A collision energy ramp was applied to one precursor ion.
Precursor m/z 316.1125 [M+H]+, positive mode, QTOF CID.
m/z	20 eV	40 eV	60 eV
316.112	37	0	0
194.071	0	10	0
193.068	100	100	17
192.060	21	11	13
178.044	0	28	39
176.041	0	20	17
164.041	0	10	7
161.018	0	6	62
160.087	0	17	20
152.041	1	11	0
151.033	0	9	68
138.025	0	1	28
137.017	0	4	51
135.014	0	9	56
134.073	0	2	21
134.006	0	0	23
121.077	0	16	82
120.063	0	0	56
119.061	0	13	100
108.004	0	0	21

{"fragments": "192.060 C9H10N3S+; 178.044 C8H8N3S+; 176.041 C9H8N2S+; 161.018 C8H5N2S+", "formula": "C16H17N3O2S", "smiles": "COc1ccc(OCc2nc(-c3cn(C)nc3C)cs2)cc1", "name": "4-(1,3-dimethyl-1H-pyrazol-4-yl)-2-[(4-methoxyphenoxy)methyl]-1,3-thiazole"}
